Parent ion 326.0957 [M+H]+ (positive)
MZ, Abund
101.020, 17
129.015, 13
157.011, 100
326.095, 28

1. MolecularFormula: C14H13F2N3O4
2. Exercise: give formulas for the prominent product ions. 157.011 C7H3F2O2+, 129.015 C6H3F2O+, 101.020 C5H3F2+
3. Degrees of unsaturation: 9
4. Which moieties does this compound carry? amide, phenol, benzene ring, piperidine, aryl fluoride
5. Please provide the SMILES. C1CC(c2n[nH]c(=O)o2)CCN1C(=O)c1ccc(F)c(O)c1F
6. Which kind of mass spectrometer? Bruker timsTOF Pro 2
7. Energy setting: stepped 20/40/60 eV
8. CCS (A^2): 172.1
